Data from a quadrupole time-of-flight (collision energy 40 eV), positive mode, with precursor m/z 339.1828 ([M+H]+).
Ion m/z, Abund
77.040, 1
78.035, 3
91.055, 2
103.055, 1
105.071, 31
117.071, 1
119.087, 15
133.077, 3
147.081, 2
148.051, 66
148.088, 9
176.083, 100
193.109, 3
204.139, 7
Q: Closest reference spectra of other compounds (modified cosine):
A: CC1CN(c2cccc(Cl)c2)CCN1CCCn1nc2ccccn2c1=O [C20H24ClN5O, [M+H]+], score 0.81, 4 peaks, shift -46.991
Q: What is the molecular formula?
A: C19H22N4O2
Q: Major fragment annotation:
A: 176.083 C9H10N3O+, 148.051 C7H6N3O+, 105.071 C8H9+
Q: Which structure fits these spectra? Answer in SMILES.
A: Cc1ccc(CCC(=O)NCCCn2nc3ccccn3c2=O)cc1
